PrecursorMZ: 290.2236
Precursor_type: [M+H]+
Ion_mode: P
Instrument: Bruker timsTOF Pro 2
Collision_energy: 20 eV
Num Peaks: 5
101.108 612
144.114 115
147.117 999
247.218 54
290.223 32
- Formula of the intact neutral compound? C17H27N3O
- Propose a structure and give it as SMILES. CC(C)c1ccc(C(C)N2CCCN(C(N)=O)CC2)cc1
